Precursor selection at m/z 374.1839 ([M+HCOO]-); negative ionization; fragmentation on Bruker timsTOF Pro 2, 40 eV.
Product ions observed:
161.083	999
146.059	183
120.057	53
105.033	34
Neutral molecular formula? C17H23N5O2
Substructures: urea, pyridine, pyrazole
Proposed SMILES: c1(C)nn(C)c2ncc(NC(=O)NC3C4CCOC4C3(C)C)cc12
